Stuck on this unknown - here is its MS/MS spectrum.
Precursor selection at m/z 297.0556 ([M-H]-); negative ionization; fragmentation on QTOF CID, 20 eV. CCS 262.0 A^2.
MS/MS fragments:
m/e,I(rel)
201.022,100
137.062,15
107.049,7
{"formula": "C12H14N2O5S", "groups": "methoxy; aniline nitrogen; sulfonamide; benzene ring", "smiles": "COc1cccc(S(=O)(=O)Nc2cnoc2C)c1OC", "name": "2,3-dimethoxy-N-(5-methyl-1,2-oxazol-4-yl)benzene-1-sulfonamide"}
